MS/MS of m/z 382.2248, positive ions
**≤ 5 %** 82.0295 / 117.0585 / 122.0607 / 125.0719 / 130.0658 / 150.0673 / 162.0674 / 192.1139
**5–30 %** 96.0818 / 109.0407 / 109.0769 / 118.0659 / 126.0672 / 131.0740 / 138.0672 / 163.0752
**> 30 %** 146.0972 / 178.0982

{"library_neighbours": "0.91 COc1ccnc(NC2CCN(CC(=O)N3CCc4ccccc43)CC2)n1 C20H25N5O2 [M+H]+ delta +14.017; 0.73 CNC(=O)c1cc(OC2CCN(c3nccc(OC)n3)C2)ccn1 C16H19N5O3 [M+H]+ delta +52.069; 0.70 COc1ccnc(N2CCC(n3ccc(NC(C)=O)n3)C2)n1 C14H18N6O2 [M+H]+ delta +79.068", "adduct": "[M+H]+", "candidate_formulas": "C16H30F3N5S (+0.3 ppm), C21H27N5O2 (+2.8 ppm), C14H32FN7S2 (+8.0 ppm), C14H32N5O5P (+9.0 ppm), C19H26F3N5 (+9.2 ppm); 36 CHNOPSFCl formulas within 10 ppm", "formula": "C21H27N5O2", "precursor_ion": "C21H28N5O2+", "fragments": "178.0982 C9H12N3O+, 146.0972 C10H12N+, 138.0672 C6H8N3O+, 131.0740 C9H9N+, 126.0672 C5H8N3O+, 109.0769 C6H9N2+, 109.0407 C5H5N2O+, 96.0818 C6H10N+", "smiles": "C(C(=O)N1c2ccccc2CC1C)N1CCC(Nc2nccc(OC)n2)CC1", "instrument": "Bruker timsTOF Pro 2", "collision_energy": "60 eV", "ccs": "195.4"}
